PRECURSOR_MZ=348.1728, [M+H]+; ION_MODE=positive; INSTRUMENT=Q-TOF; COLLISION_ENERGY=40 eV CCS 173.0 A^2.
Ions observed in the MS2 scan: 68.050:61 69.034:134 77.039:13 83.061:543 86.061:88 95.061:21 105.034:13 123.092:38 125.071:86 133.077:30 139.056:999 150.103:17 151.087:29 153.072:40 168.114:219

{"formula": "C18H22FN3O3", "fragments": "139.056 C8H8FO+, 125.071 C6H9N2O+, 86.061 C4H8NO+, 83.061 C4H7N2+, 69.034 C4H5O+", "smiles": "COc1ccc(CCC(=O)NC2CC(O)C2n2cc(C)cn2)cc1F"}
